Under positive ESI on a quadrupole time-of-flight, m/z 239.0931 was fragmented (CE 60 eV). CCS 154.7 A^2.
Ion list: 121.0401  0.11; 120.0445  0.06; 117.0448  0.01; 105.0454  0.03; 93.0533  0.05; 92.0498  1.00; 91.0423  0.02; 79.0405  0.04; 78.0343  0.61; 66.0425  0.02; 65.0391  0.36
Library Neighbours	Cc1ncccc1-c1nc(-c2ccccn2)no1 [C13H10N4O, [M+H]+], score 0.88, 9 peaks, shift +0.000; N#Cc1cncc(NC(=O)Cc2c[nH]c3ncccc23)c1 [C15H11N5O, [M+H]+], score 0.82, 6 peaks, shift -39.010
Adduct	[M+H]+
Neutral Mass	238.0855
Candidate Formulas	C5H12ClFN8 (+0.3 ppm), C10H19FOS2 (-1.3 ppm), C13H10N4O (+1.5 ppm), C10H11FN4O2 (-3.3 ppm); 13 CHNOPSFCl formulas within 10 ppm
Formula	C13H10N4O
Precursor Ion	C13H11N4O+
Smiles	Cc1ccncc1-c1nc(-c2ccccn2)no1
Name	4-methyl-3-[3-(pyridin-2-yl)-1,2,4-oxadiazol-5-yl]pyridine
